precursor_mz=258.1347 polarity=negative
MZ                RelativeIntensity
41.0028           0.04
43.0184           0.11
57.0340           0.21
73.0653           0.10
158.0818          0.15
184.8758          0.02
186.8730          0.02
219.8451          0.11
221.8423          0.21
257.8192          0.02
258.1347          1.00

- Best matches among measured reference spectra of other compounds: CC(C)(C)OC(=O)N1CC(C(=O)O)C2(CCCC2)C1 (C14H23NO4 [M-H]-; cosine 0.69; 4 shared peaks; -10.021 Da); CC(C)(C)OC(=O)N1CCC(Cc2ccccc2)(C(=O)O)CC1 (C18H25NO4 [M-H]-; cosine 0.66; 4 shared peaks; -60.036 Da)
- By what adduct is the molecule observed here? [M-H]-
- Candidate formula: C12H21NO5
- What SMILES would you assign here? CC(C)(C)OC(=O)N1CC(C(=O)O)OC(C)(C)C1
- Instrument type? Orbitrap ID-X
- Collision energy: NCE 20/30/60 merged
